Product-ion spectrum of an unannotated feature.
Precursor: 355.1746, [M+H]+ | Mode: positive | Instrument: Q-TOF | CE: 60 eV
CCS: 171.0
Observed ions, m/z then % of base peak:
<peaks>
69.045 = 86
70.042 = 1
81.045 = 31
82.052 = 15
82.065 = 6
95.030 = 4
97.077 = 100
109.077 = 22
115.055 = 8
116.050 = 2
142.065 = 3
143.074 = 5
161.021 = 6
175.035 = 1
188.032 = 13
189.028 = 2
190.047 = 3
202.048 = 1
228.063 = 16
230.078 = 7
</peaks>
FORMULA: C17H21F3N4O
GROUPS: secondary amine; aniline nitrogen; benzene ring; pyrrolidine; imidazole; trifluoromethyl
SMILES: c1cc(OC(F)(F)F)cc(N2CCC(NCc3cncn3CC)C2)c1
